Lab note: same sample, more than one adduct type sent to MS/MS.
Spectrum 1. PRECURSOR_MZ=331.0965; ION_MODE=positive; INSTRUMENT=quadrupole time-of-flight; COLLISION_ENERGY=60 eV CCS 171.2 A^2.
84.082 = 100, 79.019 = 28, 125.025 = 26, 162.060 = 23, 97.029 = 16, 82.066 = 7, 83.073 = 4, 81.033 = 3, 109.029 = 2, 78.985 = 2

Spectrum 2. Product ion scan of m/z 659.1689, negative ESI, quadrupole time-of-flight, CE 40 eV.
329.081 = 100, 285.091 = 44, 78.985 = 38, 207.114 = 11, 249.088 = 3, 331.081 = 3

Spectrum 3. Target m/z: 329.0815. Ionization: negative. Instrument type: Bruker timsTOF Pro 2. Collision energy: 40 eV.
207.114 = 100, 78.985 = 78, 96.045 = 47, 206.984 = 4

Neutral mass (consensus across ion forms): 330.0892 from 331.0965 as [M+H]+, 330.0881 from 659.1689 as [2M-H]-, 330.0888 from 329.0815 as [M-H]-
What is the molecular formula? C13H18N2O6S. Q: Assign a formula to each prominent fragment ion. from the [M+H]+ precursor, 162.060 C6H12NO2S+, 125.025 C6H5O3+, 97.029 C5H5O2+, 84.082 C5H10N+, 79.019 C5H3O+. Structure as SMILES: CS(=O)(=O)N1CCCCC1C(=O)NCc1ccc(C(=O)O)o1. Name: 5-{[(1-methanesulfonylpiperidin-2-yl)formamido]methyl}furan-2-carboxylic acid.
